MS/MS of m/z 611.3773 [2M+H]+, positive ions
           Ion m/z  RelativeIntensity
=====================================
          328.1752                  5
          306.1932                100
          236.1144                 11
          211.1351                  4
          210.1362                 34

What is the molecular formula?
C15H23N5O2
Main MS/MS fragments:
306.1932 C15H24N5O2+, 236.1144 C10H14N5O2+, 210.1362 C9H16N5O+
How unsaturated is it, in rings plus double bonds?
7
Structure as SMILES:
CNC(=O)c1nc(C2CCN(C(=O)CC3CC3C)CC2)n[nH]1
What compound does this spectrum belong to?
N-methyl-3-{1-[2-(2-methylcyclopropyl)acetyl]piperidin-4-yl}-1H-1,2,4-triazole-5-carboxamide
Instrument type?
Bruker timsTOF Pro 2
Which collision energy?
20/40/60 eV combined
CCS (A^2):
236.2
